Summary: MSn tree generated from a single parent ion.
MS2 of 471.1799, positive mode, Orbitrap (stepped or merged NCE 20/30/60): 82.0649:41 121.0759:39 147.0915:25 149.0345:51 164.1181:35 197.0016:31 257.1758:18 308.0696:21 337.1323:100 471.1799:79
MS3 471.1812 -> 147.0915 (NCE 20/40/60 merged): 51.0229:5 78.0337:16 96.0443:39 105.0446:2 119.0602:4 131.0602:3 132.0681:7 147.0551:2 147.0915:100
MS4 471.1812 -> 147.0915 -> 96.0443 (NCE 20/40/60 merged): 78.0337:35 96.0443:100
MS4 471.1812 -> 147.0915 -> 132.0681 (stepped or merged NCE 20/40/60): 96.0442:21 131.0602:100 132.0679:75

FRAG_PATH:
C22H27N6O4S+ -(C13H16N4O4S)-> C9H11N2+ -(CH3)-> C8H8N2+
Ionization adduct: [M+H]+
Formula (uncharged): C22H26N6O4S
Which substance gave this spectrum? 1-(1-{[5-(1H-PYRAZOL-5-YL)FURAN-2-YL]SULFONYL}PIPERIDINE-4-CARBONYL)-4-(PYRIDIN-2-YL)PIPERAZINE
Predicted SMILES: O=C(C1CCN(S(=O)(=O)c2ccc(-c3ccn[nH]3)o2)CC1)N1CCN(c2ccccn2)CC1
